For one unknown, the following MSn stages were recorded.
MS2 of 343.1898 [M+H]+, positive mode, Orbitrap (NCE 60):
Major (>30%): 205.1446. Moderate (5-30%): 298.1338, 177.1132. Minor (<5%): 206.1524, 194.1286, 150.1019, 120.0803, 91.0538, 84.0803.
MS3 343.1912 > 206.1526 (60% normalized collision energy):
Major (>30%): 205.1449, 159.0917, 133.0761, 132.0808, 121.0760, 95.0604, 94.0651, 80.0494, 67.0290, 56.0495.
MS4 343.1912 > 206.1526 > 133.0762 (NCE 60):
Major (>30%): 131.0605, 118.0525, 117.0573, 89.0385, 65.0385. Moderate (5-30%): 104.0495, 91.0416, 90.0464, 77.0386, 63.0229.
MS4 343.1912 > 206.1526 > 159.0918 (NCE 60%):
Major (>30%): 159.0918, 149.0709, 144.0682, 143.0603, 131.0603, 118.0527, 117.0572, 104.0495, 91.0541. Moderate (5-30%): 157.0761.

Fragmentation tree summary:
C14H27N6O2S+ -(C3H9N2O2S)-> C11H18N4+ -(C3H9N2)-> C8H9N2+
C14H27N6O2S+ -(C3H9N2O2S)-> C11H18N4+ -(CH7N2)-> C10H11N2+
1. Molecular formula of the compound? C14H26N6O2S
2. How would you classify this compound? Amines
3. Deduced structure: Cc1cc(N2CCCCC2)nc(NCCNS(=O)(=O)N(C)C)n1
